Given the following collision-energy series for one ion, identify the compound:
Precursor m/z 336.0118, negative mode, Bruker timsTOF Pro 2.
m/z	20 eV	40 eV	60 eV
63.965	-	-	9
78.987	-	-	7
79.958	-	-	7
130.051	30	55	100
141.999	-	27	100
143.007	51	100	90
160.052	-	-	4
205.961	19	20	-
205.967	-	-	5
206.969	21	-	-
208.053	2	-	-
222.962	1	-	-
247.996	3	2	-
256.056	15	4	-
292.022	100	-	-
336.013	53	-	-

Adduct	[M-H]-
Fragments	292.022 C11H12ClFNO3S-; 206.969 C7H5ClFO2S-; 205.961 C7H4ClFO2S-; 143.007 C7H5ClF-; 130.051 C5H8NO3-
Formula	C12H13ClFNO5S
Smiles	O=C(O)C1COCCN1S(=O)(=O)Cc1cc(F)ccc1Cl
